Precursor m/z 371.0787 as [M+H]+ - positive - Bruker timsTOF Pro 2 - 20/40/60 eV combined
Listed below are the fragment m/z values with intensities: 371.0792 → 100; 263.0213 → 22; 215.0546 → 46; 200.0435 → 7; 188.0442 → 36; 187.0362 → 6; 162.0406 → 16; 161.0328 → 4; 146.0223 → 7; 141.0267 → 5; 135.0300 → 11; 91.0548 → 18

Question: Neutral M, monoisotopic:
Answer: 370.0711
Question: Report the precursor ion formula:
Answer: C15H14F3N4O2S+
Question: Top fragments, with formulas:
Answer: 263.0213 C8H6F3N4OS+, 215.0546 C8H6F3N4+, 200.0435 C8H5F3N3+, 188.0442 C7H5F3N3+
Question: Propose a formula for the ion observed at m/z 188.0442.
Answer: C7H5F3N3+
Question: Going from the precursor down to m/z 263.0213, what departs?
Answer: C7H8O
Question: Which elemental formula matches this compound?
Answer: C15H13F3N4O2S
Question: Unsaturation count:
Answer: 10
Question: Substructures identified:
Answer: sulfonamide, benzene ring, pyridine, trifluoromethyl
Question: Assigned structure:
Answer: O=S(=O)(Cc1ccccc1)NCc1nnc2ccc(C(F)(F)F)cn12
Question: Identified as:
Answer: 1-phenyl-N-{[6-(trifluoromethyl)-[1,2,4]triazolo[4,3-a]pyridin-3-yl]methyl}methanesulfonamide
